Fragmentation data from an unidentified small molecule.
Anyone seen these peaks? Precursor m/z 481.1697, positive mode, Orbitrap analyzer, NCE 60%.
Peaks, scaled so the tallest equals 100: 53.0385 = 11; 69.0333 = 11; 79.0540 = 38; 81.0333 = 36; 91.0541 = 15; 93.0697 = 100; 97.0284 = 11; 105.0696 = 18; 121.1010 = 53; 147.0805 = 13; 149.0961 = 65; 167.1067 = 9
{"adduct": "[M+H-H2O]+", "fragments": "149.0961 C10H13O+, 121.1010 C9H13+, 93.0697 C7H9+", "formula": "C23H30O12", "rdbe": "9", "class": "Hydrolyzable tannins", "np_class": "Shikimates and Phenylpropanoids > Phenolic acids (C6-C1)", "smiles": "CC(C)(O)C1CC=C(C(=O)OCC2OC(Oc3cc(C(=O)O)cc(O)c3O)C(O)C(O)C2O)CC1", "name": "cypellocarpin A"}
